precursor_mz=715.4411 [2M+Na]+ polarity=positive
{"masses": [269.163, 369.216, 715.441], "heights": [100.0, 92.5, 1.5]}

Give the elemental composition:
C20H30N2O3
What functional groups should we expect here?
amide; carbamate; benzene ring; pyrrolidine
Write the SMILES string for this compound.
Cc1ccc(C2CC(C)N(C(=O)CN(C)C(=O)OC(C)(C)C)C2)cc1
Instrument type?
Bruker timsTOF Pro 2
Which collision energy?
20/40/60 eV combined
CCS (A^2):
276.1
